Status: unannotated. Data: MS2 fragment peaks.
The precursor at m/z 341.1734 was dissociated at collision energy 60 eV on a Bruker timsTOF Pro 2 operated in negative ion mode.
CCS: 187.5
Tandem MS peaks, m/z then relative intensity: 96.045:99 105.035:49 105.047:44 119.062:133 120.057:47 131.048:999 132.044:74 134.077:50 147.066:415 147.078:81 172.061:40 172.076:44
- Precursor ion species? [M-H]-
- Monoisotopic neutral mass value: 342.1804
- Which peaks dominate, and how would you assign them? 120.057 C6H6N3-; 119.062 C7H7N2-; 105.047 C6H5N2-; 105.035 C7H5O-; 96.045 C5H6NO-
- What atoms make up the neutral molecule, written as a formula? C17H22N6O2
- Tentative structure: n1c(NC2CCN(C(=O)C3CCCC(=O)N3)C2)ccc2nc(C)cn12
